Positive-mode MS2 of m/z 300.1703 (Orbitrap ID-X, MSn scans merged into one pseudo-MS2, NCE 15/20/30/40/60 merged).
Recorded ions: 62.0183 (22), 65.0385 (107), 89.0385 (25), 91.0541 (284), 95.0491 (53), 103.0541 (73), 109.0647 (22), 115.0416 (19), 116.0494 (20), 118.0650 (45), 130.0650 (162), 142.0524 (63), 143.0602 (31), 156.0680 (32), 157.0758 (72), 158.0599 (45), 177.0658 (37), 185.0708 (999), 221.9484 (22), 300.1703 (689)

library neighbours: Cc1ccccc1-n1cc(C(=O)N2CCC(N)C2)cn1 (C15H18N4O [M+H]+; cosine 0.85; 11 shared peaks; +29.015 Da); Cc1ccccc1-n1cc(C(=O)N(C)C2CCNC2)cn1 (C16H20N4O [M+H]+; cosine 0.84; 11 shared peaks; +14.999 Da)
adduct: [M+H]+
neutral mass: 299.1634
formula: C17H21N3O2
fragments: 185.0708 C11H9N2O+, 157.0758 C10H9N2+, 142.0524 C9H6N2+, 91.0541 C7H7+, 65.0385 C5H5+
smiles: Cc1ccccc1-n1cc(C(=O)NCC2CCCOC2)cn1
name: 1-(2-methylphenyl)-N-[(oxan-3-yl)methyl]-1H-pyrazole-4-carboxamide
